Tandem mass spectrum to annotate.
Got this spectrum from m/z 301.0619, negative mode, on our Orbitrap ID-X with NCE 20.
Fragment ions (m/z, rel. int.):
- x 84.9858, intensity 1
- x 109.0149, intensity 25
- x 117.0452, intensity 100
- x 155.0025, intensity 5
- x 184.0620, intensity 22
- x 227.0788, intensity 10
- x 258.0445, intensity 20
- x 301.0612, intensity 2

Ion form [M-H]-; neutral M computed as 301.0619 + 1.0073 = 302.0692.
32 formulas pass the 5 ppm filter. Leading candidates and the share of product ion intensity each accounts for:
C9H12FN6O3P -0.3 ppm, 81%
C8H8F2N8O3 +1.4 ppm, 80%
C11H10N8OS -2.2 ppm, 100%
C11H16ClN4O2P -2.5 ppm, 82%
C12H16Cl2N4O -3.1 ppm, 82%
Assigned: C11H10N8OS; ppm error -2.2; rings + double bonds 11.
How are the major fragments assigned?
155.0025 C4H3N4OS-, loss of C7H6N4
109.0149 C3HN4O-, loss of C8H8N4S
Final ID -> O=C(CSc1nnnn1-c1ccccc1)Nc1ncn[nH]1 | C11H10N8OS
